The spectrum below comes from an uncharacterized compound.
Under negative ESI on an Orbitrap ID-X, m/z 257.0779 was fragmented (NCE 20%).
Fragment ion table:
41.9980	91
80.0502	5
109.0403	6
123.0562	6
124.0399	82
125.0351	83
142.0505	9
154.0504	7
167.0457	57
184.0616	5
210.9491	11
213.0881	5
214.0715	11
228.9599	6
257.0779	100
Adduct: [M-H]-
Neutral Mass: 258.0852
Fragments: 214.0715 C9H12NO5-; 167.0457 C7H7N2O3-; 154.0504 C7H8NO3-; 125.0351 C5H5N2O2-; 124.0399 C6H6NO2-; 123.0562 C6H7N2O-; 109.0403 C5H5N2O-; 41.9980 CNO-
Neutral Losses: C5H8O4 (an anhydropentose) to 125.0351
Formula: C10H14N2O6
Np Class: Carbohydrates > Nucleosides > Pyrimidine nucleos(t)ides
Groups: alcohol, pyrimidine
Smiles: Cc1cn(C2OC(CO)C(O)C2O)c(=O)[nH]c1=O
Name: 5-Methyluridine
Reported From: Ctenodiscus crispatus
